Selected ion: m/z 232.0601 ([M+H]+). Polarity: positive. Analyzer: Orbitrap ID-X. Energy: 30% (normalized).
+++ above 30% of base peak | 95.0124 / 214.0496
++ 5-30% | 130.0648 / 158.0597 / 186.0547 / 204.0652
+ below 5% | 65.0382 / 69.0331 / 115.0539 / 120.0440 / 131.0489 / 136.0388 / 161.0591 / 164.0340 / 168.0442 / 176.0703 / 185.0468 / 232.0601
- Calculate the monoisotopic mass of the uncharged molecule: 231.0532
- What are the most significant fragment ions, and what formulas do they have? 214.0496 C12H8NO3+, 204.0652 C11H10NO3+, 186.0547 C11H8NO2+, 158.0597 C10H8NO+, 95.0124 C5H3O2+
- Best-fit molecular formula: C12H9NO4
- Detected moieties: carboxylic acid; amide; benzene ring; furan
- Structure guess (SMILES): O=C(O)c1cccc(NC(=O)c2ccco2)c1
- Common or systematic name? 3-(furan-2-amido)benzoic acid
